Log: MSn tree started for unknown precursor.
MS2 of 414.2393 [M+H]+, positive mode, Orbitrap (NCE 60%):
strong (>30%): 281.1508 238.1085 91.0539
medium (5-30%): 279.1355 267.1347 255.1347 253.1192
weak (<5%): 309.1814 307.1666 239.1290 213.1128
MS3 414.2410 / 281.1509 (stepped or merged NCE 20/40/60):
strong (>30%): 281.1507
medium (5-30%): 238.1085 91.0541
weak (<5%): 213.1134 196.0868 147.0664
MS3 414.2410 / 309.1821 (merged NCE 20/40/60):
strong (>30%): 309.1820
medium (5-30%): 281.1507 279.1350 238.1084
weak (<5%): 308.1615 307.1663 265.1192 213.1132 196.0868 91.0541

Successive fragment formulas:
C24H28N7+, minus C9H11N gives C15H17N6+
C24H28N7+, minus C7H7N gives C17H21N6+
What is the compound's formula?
C24H27N7
Resolved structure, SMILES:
Cc1ccc(Nc2nc(N3CCN(Cc4ccccc4)CC3)nc3c2cnn3C)cc1
